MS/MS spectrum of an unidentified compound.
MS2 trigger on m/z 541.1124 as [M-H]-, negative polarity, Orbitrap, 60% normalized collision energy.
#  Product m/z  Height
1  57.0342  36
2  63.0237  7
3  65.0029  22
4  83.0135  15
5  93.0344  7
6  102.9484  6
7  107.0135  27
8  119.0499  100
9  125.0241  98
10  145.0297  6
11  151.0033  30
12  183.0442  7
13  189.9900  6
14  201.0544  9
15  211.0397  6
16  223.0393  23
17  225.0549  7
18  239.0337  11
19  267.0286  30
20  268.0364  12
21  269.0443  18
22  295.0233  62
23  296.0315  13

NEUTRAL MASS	542.1213
FORMULA	C30H22O10
NP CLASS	Shikimates and Phenylpropanoids / Flavonoids
GROUPS	ketone, phenol, benzene ring
SMILES	O=C1CC(c2ccc(O)cc2)Oc2c1c(O)cc(O)c2C1C(=O)c2c(O)cc(O)cc2OC1c1ccc(O)cc1
MAIN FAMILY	Clusiaceae
